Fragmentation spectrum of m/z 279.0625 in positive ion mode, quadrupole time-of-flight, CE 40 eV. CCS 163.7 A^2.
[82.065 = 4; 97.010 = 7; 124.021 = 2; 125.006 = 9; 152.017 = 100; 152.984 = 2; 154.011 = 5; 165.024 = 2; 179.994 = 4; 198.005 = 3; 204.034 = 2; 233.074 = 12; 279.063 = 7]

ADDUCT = [M+H]+
NEUTRAL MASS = 278.0548
CANDIDATE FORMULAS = C7H13F3N2O4S (+1.5 ppm), C13H14N2OS2 (+1.7 ppm), C10H15FN2O2S2 (-2.4 ppm); 56 CHNOPSFCl formulas within 10 ppm
FORMULA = C13H14N2OS2
SMILES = CC1CC1c1nc2sc3c(c2c(=O)[nH]1)CCSC3
